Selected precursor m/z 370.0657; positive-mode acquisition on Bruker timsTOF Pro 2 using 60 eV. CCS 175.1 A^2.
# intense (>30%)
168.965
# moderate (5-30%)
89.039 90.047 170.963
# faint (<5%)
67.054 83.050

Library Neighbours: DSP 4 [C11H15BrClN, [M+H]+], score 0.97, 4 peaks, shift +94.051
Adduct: [M+H]+
Neutral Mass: 369.0576
Formula: C16H20BrNO4
Groups: carboxylic acid, amide, benzene ring, aryl bromide
Smiles: CC1CC(C(=O)N(CCC(=O)O)Cc2cccc(Br)c2)CO1
Name: 3-{N-[(3-bromophenyl)methyl]-1-(5-methyloxolan-3-yl)formamido}propanoic acid
